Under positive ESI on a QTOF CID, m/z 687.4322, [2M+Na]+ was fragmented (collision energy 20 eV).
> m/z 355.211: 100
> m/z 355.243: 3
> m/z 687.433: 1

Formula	C18H28N4O2
Fragments	355.211 C18H28N4NaO2+
Rdbe	7
